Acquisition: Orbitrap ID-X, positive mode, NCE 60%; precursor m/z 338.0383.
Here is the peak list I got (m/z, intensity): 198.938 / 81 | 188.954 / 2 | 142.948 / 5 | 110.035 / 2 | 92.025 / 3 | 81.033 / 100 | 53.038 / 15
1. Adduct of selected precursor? [M+H]+
2. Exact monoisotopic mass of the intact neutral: 337.0314
3. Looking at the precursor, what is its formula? C15H17BrNO3+
4. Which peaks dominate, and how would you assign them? 198.938 C7H4BrO2+; 81.033 C5H5O+; 53.038 C4H5+
5. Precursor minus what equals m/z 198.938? C8H13NO
6. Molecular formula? C15H16BrNO3
7. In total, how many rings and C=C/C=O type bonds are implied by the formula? 8
8. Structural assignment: CC(C)Oc1ccc(C(=O)NCc2ccco2)cc1Br
9. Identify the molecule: 3-bromo-N-(2-furylmethyl)-4-isopropoxybenzamide
